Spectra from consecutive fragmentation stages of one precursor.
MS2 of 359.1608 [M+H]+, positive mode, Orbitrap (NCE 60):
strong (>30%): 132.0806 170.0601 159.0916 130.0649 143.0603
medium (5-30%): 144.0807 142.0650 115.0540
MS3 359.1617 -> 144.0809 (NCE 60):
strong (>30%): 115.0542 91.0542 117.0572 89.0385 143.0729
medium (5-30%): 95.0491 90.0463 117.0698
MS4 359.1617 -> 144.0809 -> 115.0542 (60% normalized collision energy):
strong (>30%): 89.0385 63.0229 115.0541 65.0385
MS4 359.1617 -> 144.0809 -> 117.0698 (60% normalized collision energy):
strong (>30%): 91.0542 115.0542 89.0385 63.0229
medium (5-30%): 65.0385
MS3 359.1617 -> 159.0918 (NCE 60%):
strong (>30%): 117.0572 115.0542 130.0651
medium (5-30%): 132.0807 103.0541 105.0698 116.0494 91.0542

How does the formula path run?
C20H19N6O+ -(C10H9N5O)-> C10H10N+ -(CH3N)-> C9H7+
C20H19N6O+ -(C10H9N5O)-> C10H10N+ -(CHN)-> C9H9+
C20H19N6O+ -(C10H8N4O)-> C10H11N2+
1. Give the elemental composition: C20H18N6O
2. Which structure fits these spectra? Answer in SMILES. NC(Cc1c[nH]c2ccccc12)C(=O)NN=Cc1ccc2nccnc2c1
3. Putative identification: Rhosin
